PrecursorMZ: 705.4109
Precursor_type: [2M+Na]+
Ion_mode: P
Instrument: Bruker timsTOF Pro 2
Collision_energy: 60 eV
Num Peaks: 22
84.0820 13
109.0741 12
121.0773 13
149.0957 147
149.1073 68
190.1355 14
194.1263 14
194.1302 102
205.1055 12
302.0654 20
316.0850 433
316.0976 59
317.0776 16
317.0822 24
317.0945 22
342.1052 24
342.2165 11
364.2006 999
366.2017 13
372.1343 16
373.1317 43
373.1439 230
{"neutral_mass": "341.2103", "formula": "C20H27N3O2", "rdbe": "9", "smiles": "CCC(c1ccncc1)N(C)C(=O)NC(C)c1cc(C)ccc1OC", "name": "3-[1-(2-methoxy-5-methylphenyl)ethyl]-1-methyl-1-[1-(pyridin-4-yl)propyl]urea"}
